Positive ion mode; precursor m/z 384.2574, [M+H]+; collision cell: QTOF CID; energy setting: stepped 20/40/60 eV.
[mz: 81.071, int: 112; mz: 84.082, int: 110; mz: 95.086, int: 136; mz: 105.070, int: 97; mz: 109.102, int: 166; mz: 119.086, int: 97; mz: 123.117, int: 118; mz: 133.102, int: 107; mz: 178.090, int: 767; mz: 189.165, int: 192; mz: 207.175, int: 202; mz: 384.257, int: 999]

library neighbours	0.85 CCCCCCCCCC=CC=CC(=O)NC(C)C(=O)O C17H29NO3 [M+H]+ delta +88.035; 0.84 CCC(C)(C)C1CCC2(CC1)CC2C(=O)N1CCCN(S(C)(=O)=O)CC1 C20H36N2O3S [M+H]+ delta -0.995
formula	C21H37NO3S
precursor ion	C21H38NO3S+
diagnostic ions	84.082 = tetrahydropyridinium (piperidine type)
smiles	CCC(C)(C)C1CCC2(CC1)CC2C(=O)N1CCC(S(=O)(=O)CC)CC1
name	4-(ethanesulfonyl)-1-[6-(2-methylbutan-2-yl)spiro[2.5]octane-1-carbonyl]piperidine
